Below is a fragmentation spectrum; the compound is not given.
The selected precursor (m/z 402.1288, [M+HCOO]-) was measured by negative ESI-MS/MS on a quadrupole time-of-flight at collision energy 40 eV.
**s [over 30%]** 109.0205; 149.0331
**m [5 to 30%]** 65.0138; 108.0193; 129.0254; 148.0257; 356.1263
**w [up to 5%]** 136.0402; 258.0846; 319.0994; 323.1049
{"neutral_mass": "357.1300", "precursor_ion": "C17H19F3N3O5-", "fragments": "149.0331 C5H4F3N2-; 129.0254 C5H3F2N2-; 109.0205 C5H2FN2-", "formula": "C16H18F3N3O3", "rdbe": "8", "groups": "amide, methoxy, benzene ring, pyrazole, trifluoromethyl", "smiles": "CCOc1cc(CNC(=O)c2cnn(CC(F)(F)F)c2)ccc1OC"}
